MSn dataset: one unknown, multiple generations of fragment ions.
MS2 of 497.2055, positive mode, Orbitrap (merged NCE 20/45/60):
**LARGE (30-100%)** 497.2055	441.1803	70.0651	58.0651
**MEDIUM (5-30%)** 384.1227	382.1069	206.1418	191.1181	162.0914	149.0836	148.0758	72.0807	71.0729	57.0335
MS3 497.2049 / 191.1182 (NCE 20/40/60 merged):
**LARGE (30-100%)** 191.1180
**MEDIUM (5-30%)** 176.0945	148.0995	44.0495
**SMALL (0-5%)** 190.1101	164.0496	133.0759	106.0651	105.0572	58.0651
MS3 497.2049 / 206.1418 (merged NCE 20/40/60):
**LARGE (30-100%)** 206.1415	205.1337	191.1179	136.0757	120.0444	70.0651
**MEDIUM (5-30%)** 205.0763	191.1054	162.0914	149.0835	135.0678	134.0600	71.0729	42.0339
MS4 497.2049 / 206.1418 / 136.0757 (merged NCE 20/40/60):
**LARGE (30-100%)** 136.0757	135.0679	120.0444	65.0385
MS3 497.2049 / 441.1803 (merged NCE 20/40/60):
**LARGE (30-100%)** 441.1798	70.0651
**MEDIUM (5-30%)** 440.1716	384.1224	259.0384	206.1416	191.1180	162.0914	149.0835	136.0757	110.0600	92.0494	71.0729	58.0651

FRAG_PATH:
C25H30ClN6O3+, minus C14H15ClN4O2 gives C11H15N2O+
C25H30ClN6O3+, minus C3H4O gives C22H26ClN6O2+
{"adduct": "[M+H]+", "formula": "C25H29ClN6O3", "smiles": "CCC(=O)Nc1cccc(Oc2nc(Nc3ccc(N4CCN(C)CC4)cc3OC)ncc2Cl)c1"}
